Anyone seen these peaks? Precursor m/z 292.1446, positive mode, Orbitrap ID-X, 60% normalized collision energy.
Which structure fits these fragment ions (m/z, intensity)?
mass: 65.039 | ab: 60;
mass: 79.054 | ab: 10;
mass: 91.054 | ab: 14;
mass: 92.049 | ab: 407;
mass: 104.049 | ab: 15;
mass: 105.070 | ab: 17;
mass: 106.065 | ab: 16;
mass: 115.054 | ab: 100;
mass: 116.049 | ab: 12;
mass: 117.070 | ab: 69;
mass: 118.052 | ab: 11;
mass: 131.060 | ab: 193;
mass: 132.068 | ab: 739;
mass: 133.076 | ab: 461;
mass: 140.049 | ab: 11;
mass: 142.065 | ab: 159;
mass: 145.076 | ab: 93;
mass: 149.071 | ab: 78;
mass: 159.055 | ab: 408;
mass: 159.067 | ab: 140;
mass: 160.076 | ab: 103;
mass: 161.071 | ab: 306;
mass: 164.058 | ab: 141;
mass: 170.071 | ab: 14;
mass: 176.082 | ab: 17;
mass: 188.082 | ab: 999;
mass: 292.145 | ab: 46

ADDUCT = [M+H]+
FRAGMENTS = 188.082 C10H10N3O+; 161.071 C9H9N2O+; 159.067 C10H9NO+; 159.055 C9H7N2O+; 142.065 C10H8N+; 133.076 C8H9N2+; 132.068 C8H8N2+; 131.060 C8H7N2+
FORMULA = C18H17N3O
RDBE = 12
SMILES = Cn1cnc2cc(C(=O)N3CCc4ccccc4C3)ccc21
